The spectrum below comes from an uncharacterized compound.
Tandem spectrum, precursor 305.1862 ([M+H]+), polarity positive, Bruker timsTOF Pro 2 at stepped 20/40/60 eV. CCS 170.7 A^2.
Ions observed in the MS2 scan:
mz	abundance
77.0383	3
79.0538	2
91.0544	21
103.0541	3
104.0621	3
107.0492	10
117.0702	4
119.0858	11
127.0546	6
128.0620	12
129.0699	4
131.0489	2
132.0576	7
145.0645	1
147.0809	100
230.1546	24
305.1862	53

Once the [M+H]+ adduct is accounted for, M = 305.1862 - 1.0073 = 304.1789 Da.
Filtering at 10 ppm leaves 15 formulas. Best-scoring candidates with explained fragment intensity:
C17H24N2O3 +0.8 ppm, 100%
C11H25N6O2P +4.2 ppm, 44%
C10H21FN8O2 +5.8 ppm, 44%
C15H21FN6 -7.4 ppm, 45%
C13H20N8O +9.6 ppm, 100%
C13H20N8O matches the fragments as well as C17H24N2O3; still, the formula is C17H24N2O3 (+0.8 ppm, RDBE 7).
Product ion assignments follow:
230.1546 C15H20NO+, loss of glycine (C2H5NO2)
147.0809 C10H11O+, loss of C7H14N2O2
132.0576 C9H8O+, loss of C8H17N2O2
128.0620 C10H8+, loss of C7H17N2O3
127.0546 C10H7+, loss of C7H18N2O3
119.0858 C9H11+, loss of C8H14N2O3
117.0702 C9H9+, loss of C8H16N2O3
107.0492 C7H7O+, loss of C10H18N2O2; hydroxybenzyl
91.0544 C7H7+, loss of C10H18N2O3; benzyl/tropylium
Assign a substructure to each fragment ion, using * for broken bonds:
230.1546 *C1(C)CCN(CCc2ccc3c(c2)CCO3)C1
147.0809 *CCc1ccc2c(c1)CCO2
132.0576 *Cc1ccc2c(c1)CCO2
Matched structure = 2-({1-[2-(2,3-dihydro-1-benzofuran-5-yl)ethyl]-3-methylpyrrolidin-3-yl}amino)acetic acid, C17H24N2O3, CC1(NCC(=O)O)CCN(CCc2ccc3c(c2)CCO3)C1
